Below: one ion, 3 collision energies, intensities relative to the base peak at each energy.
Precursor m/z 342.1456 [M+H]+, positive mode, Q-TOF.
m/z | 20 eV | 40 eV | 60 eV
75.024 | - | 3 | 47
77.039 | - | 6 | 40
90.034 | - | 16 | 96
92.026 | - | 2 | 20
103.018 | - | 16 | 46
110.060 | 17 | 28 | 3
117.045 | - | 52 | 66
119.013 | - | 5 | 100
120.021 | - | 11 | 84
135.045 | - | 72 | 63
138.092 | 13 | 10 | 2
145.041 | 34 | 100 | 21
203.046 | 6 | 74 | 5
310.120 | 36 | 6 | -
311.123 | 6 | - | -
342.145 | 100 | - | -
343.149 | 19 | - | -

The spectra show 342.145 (C18H20N3O4+) as the strongest signal at low energy, with 119.013 (C7H3O2+) taking its place at high energy.
fragments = 310.120 C17H16N3O3+; 203.046 C10H7N2O3+; 145.041 C8H5N2O+; 138.092 C8H12NO+; 135.045 C8H7O2+; 119.013 C7H3O2+; 117.045 C7H5N2+; 110.060 C6H8NO+
formula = C18H19N3O4
smiles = CCc1noc(CC)c1Cc1nc(-c2cccc(C(=O)OC)c2)no1
name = methyl 3-{5-[(3,5-diethyl-1,2-oxazol-4-yl)methyl]-1,2,4-oxadiazol-3-yl}benzoate
